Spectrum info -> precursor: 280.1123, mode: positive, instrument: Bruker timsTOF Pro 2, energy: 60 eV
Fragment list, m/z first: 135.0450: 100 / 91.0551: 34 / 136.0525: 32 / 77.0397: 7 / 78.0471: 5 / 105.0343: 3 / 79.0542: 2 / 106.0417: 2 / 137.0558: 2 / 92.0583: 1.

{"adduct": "[M+H]+", "formula": "C13H17N3O2S", "smiles": "CCc1nnc(NCc2cccc(OC)c2OC)s1", "name": "N-[(2,3-dimethoxyphenyl)methyl]-5-ethyl-1,3,4-thiadiazol-2-amine"}
